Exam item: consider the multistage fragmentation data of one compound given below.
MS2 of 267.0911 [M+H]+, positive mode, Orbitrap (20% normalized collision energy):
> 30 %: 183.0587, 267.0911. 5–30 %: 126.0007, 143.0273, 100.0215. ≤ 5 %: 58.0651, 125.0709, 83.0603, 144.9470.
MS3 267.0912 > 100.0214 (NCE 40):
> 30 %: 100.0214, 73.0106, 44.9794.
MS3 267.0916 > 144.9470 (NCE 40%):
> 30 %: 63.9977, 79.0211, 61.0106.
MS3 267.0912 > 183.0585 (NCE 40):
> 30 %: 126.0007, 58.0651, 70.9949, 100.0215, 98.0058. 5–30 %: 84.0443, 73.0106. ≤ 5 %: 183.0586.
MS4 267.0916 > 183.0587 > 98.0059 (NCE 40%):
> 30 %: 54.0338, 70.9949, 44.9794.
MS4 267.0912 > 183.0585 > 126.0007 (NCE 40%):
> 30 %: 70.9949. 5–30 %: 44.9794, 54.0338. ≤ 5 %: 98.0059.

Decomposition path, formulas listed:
C11H15N4O2S+ -(C7H9N3O2)-> C4H6NS+
C11H15N4O2S+ -(C3H4N2O)-> C8H11N2OS+ -(C4H7NO)-> C4H4NS+
C11H15N4O2S+ -(C3H4N2O)-> C8H11N2OS+ -(C3H7N)-> C5H4NOS+
Based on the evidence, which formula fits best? C11H14N4O2S
Inferred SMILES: Cc1nc(C(C)(C)NC(=O)c2scnc2C)no1
